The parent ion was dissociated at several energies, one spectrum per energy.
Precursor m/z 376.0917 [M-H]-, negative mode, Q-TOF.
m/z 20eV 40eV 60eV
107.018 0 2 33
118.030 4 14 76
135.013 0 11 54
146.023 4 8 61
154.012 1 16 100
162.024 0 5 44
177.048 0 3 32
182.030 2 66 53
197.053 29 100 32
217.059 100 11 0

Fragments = 217.059 C9H8F3N2O-, 197.053 C9H7F2N2O-, 182.030 C8H4F2N2O-, 146.023 C6H3F3N-, 135.013 C7H2FNO-
Formula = C18H14F3N3O3
Smiles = CN(CC(=O)Nc1ccc(F)c(F)c1F)C(=O)Cc1noc2ccccc12
Name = 2-[2-(1,2-benzoxazol-3-yl)-N-methylacetamido]-N-(2,3,4-trifluorophenyl)acetamide
